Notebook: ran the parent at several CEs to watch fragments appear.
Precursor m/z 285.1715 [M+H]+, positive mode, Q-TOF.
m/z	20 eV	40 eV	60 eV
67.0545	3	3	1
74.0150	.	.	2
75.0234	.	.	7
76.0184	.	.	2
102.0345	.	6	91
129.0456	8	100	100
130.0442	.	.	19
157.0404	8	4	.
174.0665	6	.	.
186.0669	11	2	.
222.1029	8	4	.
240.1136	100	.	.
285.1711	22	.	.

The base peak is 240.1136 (C14H14N3O+) when the collision energy is low and 129.0456 (C8H5N2+) when it is high.
{"fragments": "240.1136 C14H14N3O+; 186.0669 C10H8N3O+; 129.0456 C8H5N2+", "formula": "C16H20N4O", "smiles": "CN(C)C(CNC(=O)c1cnc2ccccc2n1)C1CC1"}
